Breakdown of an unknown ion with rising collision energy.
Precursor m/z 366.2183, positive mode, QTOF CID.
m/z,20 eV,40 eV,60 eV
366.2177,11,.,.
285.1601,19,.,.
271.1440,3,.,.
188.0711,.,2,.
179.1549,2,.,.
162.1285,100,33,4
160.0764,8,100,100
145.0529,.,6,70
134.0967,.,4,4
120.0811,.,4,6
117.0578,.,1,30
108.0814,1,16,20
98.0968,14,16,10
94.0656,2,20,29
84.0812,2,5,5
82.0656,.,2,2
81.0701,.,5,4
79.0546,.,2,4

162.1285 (C11H16N+) is most intense at low collision energy but is overtaken by 160.0764 (C10H10NO+) at high collision energy.
Fragmented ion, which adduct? [M+H]+
Which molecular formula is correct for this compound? C22H27N3O2
Structure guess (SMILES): COc1ccc2[nH]cc(CC(=O)N3CCCCCC3c3cccn3C)c2c1
